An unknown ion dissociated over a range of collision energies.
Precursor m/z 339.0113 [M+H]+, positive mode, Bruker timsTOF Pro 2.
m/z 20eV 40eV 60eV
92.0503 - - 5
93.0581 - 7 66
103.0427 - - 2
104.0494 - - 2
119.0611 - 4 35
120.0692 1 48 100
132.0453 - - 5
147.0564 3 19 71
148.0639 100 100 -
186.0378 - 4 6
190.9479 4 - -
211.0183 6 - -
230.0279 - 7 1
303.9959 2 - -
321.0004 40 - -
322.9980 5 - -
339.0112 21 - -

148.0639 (C8H8N2O+) is most intense at low collision energy but is overtaken by 120.0692 (C7H8N2+) at high collision energy.
{"fragments": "321.0004 C13H9N2O4S2+; 148.0639 C8H8N2O+; 147.0564 C8H7N2O+; 120.0692 C7H8N2+; 119.0611 C7H7N2+; 93.0581 C6H7N+", "formula": "C13H10N2O5S2", "smiles": "s1cc(S(=O)(=O)Nc2cccc3c2C(=O)NC3)cc1C(=O)O"}
